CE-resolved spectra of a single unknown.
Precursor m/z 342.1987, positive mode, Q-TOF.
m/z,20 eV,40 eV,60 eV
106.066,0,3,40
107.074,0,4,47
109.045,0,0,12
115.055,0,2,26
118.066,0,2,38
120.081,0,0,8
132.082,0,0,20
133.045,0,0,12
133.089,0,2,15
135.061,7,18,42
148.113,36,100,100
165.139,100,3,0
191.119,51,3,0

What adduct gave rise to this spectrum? [M+H]+. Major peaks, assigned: 191.119 C11H15N2O+; 135.061 C9H8F+; 133.089 C9H11N+; 133.045 C9H6F+; 109.045 C7H6F+. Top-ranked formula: C20H24FN3O. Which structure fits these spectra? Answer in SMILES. Cc1cccnc1C(NC(=O)NC1CCc2cc(F)ccc21)C(C)C.
